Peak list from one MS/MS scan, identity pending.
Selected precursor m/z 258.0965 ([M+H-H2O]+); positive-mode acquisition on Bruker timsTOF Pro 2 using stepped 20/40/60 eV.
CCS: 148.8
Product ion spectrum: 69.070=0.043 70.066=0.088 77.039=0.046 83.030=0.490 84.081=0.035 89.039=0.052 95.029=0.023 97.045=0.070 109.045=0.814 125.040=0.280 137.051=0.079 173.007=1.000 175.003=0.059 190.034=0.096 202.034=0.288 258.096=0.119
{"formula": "C12H18FNO3S", "smiles": "CCCC(O)CNS(=O)(=O)c1ccc(C)cc1F", "name": "2-fluoro-N-(2-hydroxypentyl)-4-methylbenzene-1-sulfonamide"}
